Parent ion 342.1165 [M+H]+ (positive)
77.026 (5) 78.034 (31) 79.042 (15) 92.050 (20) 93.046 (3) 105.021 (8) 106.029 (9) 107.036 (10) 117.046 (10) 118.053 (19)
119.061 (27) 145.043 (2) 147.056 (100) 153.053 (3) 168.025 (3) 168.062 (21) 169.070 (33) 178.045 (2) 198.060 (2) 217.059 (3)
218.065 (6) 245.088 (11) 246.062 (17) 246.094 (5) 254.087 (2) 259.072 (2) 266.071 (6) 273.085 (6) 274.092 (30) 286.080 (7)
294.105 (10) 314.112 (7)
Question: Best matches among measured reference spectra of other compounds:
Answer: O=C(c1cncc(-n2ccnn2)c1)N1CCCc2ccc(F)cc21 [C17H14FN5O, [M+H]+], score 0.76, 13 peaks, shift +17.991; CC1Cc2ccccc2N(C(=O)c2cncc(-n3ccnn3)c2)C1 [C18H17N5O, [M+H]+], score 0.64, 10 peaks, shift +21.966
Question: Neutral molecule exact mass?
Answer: 341.1088
Question: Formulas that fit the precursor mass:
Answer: C17H13F2N5O (+1.2 ppm), C11H15F4N5O3 (-5.5 ppm), C10H18F2N5O4P (+8.1 ppm); 69 CHNOPSFCl formulas within 10 ppm
Question: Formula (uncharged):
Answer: C17H13F2N5O
Question: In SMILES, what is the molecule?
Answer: O=C(c1cncc(-n2ccnn2)c1)N1CCCc2cc(F)c(F)cc21
Question: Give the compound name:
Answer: 6,7-difluoro-1-[5-(1H-1,2,3-triazol-1-yl)pyridine-3-carbonyl]-1,2,3,4-tetrahydroquinoline
Question: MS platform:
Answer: Bruker timsTOF Pro 2
Question: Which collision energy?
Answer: 40 eV
Question: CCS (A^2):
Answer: 179.0
